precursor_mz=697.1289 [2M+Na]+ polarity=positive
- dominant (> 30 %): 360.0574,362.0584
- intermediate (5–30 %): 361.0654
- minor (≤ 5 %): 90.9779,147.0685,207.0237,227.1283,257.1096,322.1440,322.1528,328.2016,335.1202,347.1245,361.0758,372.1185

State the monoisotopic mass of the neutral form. 337.0693. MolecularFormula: C14H15ClF3NO3. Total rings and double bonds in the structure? 6. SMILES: CC(Oc1cccc(Cl)c1)C(=O)N1CCC(O)(C(F)(F)F)C1. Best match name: 2-(3-chlorophenoxy)-1-[3-hydroxy-3-(trifluoromethyl)pyrrolidin-1-yl]propan-1-one. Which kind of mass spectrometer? Bruker timsTOF Pro 2. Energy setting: 40 eV. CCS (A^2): 245.2.
